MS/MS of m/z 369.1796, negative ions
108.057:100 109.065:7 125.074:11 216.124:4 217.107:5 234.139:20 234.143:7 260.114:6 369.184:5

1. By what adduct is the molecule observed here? [M-H]-
2. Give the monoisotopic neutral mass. 370.1866
3. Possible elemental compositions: C17H22N8O2 (+0.8 ppm), C9H23F5N8O2 (+1.3 ppm), C16H32ClFN2O2S (+3.2 ppm), C17H27FN4O2S (+8.1 ppm); 59 CHNOPSFCl formulas within 10 ppm
4. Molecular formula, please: C17H22N8O2
5. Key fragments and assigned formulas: 234.139 C11H16N5O-; 125.074 C6H9N2O-; 108.057 C5H6N3-
6. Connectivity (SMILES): CNc1cnc(C(=O)NC2CCCC2NC(=O)c2cnc(NC)cn2)cn1
7. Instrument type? Bruker timsTOF Pro 2
8. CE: 40 eV
9. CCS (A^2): 178.4
